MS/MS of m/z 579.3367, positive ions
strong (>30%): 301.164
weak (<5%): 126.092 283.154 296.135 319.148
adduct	[2M+Na]+
formula	C14H22N4O2
fragments	301.164 C14H22N4NaO2+; 283.154 C14H20N4NaO+
smiles	c1(C)c(NC(=O)C(CC)N2CCCC2=O)n[nH]c1CC
instrument	Bruker timsTOF Pro 2
collision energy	40 eV
ccs	234.8
